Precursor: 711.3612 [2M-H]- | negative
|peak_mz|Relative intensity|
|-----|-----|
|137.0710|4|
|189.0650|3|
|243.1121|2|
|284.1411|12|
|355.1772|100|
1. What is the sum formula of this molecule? C19H24N4O3
2. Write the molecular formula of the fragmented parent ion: C38H47N8O6-
3. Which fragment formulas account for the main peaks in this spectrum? 355.1772 C19H23N4O3-; 137.0710 C7H9N2O-
4. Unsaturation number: 10
5. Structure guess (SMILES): c1(C(=O)N2CCCC(c3nnc(CC)o3)C2C)cc(C2CC2)[nH]c(=O)c1
6. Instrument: Bruker timsTOF Pro 2
7. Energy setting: 60 eV
8. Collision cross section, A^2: 259.9
